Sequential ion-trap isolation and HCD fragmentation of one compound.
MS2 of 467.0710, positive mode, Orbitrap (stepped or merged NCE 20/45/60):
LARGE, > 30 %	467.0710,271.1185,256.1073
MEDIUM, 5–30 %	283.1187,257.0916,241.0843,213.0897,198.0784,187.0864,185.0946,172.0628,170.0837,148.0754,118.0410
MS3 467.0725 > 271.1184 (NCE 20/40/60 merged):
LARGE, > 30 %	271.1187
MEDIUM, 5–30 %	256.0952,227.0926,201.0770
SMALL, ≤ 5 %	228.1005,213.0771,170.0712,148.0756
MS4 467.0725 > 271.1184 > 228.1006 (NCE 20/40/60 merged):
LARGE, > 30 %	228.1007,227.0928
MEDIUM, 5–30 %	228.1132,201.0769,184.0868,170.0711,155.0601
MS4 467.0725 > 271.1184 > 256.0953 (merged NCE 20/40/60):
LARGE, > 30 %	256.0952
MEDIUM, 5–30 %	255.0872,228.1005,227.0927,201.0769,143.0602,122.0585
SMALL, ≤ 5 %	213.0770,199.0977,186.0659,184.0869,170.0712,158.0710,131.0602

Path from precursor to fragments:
C22H20BrN4O3+ -(C8H5BrO)-> C14H15N4O2+ -(C2H3O)-> C12H12N4O+
C22H20BrN4O3+ -(C8H5BrO)-> C14H15N4O2+ -(CH3)-> C13H12N4O2+
Q: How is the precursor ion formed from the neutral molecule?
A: [M+H]+
Q: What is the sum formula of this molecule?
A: C22H19BrN4O3
Q: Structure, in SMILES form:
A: COc1cccc(-n2nc3c(=O)n(CC(=O)c4ccc(Br)cc4)nc(C)c3c2C)c1
